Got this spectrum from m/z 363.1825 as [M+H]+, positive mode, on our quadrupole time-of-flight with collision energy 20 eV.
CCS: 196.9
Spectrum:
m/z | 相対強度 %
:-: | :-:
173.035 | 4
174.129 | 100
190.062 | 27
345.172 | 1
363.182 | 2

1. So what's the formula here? C21H22N4O2
2. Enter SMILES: CC(NC(=O)c1n[nH]c2ccccc2c1=O)c1cccc(N2CCCC2)c1
